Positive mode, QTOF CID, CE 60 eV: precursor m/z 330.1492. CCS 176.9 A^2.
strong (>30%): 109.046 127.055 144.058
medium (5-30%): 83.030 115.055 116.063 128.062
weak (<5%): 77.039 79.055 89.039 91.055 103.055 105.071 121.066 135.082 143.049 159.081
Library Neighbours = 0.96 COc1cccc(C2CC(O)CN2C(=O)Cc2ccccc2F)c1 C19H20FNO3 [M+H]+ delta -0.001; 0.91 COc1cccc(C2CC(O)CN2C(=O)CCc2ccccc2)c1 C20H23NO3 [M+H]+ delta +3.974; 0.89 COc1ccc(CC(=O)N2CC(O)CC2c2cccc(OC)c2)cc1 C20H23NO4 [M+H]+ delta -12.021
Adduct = [M+H]+
Formula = C19H20FNO3
Fragments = 128.062 C10H8+, 116.063 C9H8+, 109.046 C7H6F+
Diagnostic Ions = 109.046 = fluorobenzyl; 91.055 = benzyl/tropylium
Smiles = COc1cccc(C2CC(O)CN2C(=O)Cc2cccc(F)c2)c1
